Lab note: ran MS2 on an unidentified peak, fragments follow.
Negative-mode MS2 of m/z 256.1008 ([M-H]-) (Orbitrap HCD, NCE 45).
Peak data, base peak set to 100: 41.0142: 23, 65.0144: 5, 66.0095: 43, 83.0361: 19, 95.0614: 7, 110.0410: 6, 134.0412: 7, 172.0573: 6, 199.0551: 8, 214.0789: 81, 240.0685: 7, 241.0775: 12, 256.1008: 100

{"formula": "C13H12FN5", "smiles": "CCc1cc(Nc2ccc(F)cc2)n2ncnc2n1", "name": "5-ethyl-N-(4-fluorophenyl)-[1,2,4]triazolo[1,5-a]pyrimidin-7-amine"}
